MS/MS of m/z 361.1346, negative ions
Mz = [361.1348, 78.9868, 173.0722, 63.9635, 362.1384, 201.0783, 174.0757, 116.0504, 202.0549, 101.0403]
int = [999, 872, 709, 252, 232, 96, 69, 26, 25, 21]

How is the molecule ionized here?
[M-H]-
Formula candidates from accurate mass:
C10H22N10OS2 (-0.2 ppm), C14H23FN4O4S (-1.5 ppm), C17H22N4O3S (+1.7 ppm), C17H22F4N2S (-5.8 ppm), C13H24F2O9 (+8.4 ppm); 92 CHNOPSFCl formulas within 10 ppm
Formula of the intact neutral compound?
C17H22N4O3S
Structure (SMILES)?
CS(=O)(=O)C1CCCCC1NC(=O)Cn1cc(-c2ccccc2)nn1
MS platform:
Bruker timsTOF Pro 2
Collision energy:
20/40/60 eV combined
CCS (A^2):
189.1
